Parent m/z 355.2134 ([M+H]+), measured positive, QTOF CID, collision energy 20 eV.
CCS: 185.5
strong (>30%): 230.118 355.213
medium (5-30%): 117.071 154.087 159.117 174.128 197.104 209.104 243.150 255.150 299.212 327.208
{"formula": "C20H26N4O2", "smiles": "CC1(C)CC(c2ccccc2)N(C(=O)c2cn(C3CCOCC3)nn2)C1"}
